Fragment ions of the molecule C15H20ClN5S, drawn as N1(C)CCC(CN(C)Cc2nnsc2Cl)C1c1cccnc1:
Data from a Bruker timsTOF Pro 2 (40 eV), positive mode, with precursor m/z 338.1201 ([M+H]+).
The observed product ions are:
S >30%:
104.957	173.108
M 5-30%:
70.995	84.081	104.027	114.038	117.058	130.066	132.081	147.999	161.108	175.123	176.005
W <5%:
68.980	80.050	94.066	113.029	159.092
CCS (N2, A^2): 172.9
